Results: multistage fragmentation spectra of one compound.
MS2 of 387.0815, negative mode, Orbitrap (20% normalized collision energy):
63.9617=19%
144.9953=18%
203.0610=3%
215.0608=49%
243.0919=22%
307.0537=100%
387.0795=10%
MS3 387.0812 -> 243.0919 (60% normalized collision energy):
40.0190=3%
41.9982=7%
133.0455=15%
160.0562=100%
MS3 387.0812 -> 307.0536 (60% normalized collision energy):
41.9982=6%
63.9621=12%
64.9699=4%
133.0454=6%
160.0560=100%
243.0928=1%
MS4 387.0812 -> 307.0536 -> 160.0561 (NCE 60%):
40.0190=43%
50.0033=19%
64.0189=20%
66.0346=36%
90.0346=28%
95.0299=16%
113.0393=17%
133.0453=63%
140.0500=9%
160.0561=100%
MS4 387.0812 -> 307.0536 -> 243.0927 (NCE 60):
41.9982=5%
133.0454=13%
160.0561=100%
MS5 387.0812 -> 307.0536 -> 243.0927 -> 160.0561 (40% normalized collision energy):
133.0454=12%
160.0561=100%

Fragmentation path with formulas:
C19H16FN2O4S- -(C2H5FO2)-> C17H11N2O2S-
Question: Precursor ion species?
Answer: [M-H]-
Question: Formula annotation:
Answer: C19H17FN2O4S
Question: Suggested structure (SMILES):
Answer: O=C(c1cc(-c2ccc(F)cc2)c[nH]1)N1CC(S(=O)(=O)Cc2ccco2)C1
